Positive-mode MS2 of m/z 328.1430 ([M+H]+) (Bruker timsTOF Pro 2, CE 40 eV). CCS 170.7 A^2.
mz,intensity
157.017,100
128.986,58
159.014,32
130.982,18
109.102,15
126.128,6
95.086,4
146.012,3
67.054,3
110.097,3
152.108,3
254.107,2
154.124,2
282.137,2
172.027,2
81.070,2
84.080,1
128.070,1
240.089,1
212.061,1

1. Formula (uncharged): C15H22ClN3O3
2. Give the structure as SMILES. C(C)(C)(C(=O)O)C1CCCN(C(=O)c2c(Cl)cnn2CC)C1
3. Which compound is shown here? 2-[1-(4-chloro-1-ethyl-1H-pyrazole-5-carbonyl)piperidin-3-yl]-2-methylpropanoic acid
